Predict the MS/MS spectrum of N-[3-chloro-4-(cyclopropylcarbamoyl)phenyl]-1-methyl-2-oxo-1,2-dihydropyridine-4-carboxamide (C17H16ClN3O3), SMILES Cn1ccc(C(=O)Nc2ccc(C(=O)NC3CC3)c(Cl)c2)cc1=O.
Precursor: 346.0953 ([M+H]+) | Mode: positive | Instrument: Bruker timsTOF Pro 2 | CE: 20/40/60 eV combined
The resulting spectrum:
```text
78.0347 Th, 26 "C5H4N+"
80.0503 Th, 161 "C5H6N+"
98.9999 Th, 24
108.0450 Th, 137 "C6H6NO+"
126.9949 Th, 20
136.0399 Th, 247 "C7H6NO2+"
154.9901 Th, 293
289.0382 Th, 999 "C14H10ClN2O3+"
346.0960 Th, 20 "C17H17ClN3O3+"
```
Collision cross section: 173.8
